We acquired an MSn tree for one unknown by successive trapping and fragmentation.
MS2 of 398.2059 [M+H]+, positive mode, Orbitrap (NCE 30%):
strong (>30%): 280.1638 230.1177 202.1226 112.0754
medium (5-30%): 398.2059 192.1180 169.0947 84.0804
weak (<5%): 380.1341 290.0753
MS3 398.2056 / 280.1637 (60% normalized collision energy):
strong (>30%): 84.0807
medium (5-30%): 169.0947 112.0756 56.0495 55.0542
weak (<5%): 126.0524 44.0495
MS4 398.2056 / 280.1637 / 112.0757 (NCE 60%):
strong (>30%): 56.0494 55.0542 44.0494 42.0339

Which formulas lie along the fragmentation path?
C20H27F3N3O2+, minus C8H6O gives C12H21F3N3O+, minus C6H11F3N2 gives C6H10NO+
MolecularFormula: C20H26F3N3O2. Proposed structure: O=C(Cc1ccccc1)N1CCCC(C(=O)N2CCN(CC(F)(F)F)CC2)C1.
